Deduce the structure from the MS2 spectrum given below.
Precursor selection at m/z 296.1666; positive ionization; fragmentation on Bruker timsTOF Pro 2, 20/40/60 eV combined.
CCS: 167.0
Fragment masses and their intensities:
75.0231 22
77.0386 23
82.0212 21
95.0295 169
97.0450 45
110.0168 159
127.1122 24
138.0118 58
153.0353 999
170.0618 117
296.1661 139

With [M+H]+ as the ion type, we get M = 296.1666 - 1.0073 = 295.1593.
Formula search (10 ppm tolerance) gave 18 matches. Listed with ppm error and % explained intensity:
C9H22FN7OS +0.9 ppm, 83%
C16H22FNO3 +3.2 ppm, 100%
C12H21N7S +4.8 ppm, 76%
C11H23ClFN5O +6.1 ppm, 83%
C19H21NO2 +7.1 ppm, 86%
m/z 95.0295: C6H4F+ (C16H22FNO3); unassigned (C19H21NO2).
Selected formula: C16H22FNO3 (error +3.2 ppm, RDBE 6).
Peak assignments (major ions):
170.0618 C8H9FNO2+, loss of C8H14O
153.0353 C8H6FO2+, loss of C8H17NO
138.0118 C7H3FO2+, loss of C9H20NO
110.0168 C6H3FO+, loss of C10H20NO2
95.0295 C6H4F+, loss of C10H19NO3
Substructure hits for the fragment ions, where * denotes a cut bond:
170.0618 *NC(=O)c1cc(F)ccc1OC
153.0353 *C(=O)c1cc(F)ccc1OC
138.0118 *Oc1ccc(F)cc1C(*)=O
110.0168 *Oc1ccc(F)cc1*
We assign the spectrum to 5-fluoro-2-methoxy-N-[1-(oxan-4-yl)propyl]benzamide, formula C16H22FNO3, SMILES CCC(NC(=O)c1cc(F)ccc1OC)C1CCOCC1.
